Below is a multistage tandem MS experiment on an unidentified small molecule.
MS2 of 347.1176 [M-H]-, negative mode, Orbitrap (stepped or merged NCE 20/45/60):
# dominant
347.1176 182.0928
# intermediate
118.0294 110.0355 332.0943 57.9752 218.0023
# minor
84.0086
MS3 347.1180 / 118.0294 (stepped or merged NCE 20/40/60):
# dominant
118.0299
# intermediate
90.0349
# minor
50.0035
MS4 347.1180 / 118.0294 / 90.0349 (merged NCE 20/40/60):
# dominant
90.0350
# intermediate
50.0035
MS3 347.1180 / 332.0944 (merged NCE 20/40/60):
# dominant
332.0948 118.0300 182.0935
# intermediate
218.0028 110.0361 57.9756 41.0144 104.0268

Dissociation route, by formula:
C16H19N4O3S-, minus CH3 gives C15H16N4O3S-
Q: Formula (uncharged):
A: C16H20N4O3S
Q: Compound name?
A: 4-hydroxy-N-[5-(4-methoxyphenyl)-1,3,4-thiadiazol-2-yl]-3,3-dimethylpyrrolidine-1-carboxamide
Q: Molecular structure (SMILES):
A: COc1ccc(-c2nnc(NC(=O)N3CC(O)C(C)(C)C3)s2)cc1
